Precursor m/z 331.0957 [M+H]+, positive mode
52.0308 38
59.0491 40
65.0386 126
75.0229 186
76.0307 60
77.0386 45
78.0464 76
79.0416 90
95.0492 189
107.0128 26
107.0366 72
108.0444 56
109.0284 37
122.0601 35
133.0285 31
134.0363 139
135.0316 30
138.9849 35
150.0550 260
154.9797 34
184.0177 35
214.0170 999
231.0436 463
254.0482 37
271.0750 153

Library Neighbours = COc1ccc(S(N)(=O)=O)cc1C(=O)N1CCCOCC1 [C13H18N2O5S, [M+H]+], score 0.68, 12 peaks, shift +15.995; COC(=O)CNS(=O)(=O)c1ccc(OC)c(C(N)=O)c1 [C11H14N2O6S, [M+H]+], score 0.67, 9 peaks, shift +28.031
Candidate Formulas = C13H18N2O6S (-0.4 ppm), C15H15N4O3P (+0.7 ppm), C12H20ClFO7 (+0.8 ppm); 41 CHNOPSFCl formulas within 5 ppm
Formula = C13H18N2O6S
Fragments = 271.0750 C11H15N2O4S+; 231.0436 C8H11N2O4S+; 214.0170 C8H8NO4S+; 150.0550 C8H8NO2+; 75.0229 C6H3+
Neutral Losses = C2H4O2 (acetic acid) to 271.0750
Smiles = COc1ccc(S(=O)(=O)NC(C)(C)CC(=O)O)cc1C(N)=O
Instrument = Orbitrap ID-X, MSn scans merged into one pseudo-MS2
Collision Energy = NCE 15/20/40/60 merged
